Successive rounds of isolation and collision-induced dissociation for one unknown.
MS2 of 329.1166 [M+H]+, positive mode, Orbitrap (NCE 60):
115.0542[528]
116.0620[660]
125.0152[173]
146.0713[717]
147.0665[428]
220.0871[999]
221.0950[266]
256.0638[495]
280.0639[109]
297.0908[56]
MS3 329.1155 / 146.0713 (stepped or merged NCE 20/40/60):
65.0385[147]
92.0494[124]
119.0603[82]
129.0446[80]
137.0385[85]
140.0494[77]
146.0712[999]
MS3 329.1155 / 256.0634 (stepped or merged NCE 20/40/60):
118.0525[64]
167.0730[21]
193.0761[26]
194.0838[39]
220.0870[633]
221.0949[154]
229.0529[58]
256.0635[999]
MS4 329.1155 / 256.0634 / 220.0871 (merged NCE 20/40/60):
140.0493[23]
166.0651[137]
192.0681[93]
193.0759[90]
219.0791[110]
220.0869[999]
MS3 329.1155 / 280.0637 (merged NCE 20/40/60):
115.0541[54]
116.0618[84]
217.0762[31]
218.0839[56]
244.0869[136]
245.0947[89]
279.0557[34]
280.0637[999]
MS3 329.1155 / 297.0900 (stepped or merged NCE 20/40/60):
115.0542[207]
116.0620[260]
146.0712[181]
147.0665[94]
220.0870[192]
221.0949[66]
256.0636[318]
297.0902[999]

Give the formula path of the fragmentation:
C17H18ClN4O+, minus CH7NO gives C16H11ClN3+
C17H18ClN4O+, minus CH4O gives C16H14ClN4+
Formula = C17H17ClN4O
Smiles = COC(C)(CNc1ncnc2cnccc12)c1cccc(Cl)c1
Name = N-[2-(3-Chlorophenyl)-2-methoxypropyl]pyrido[3,4-d]pyrimidin-4-amine
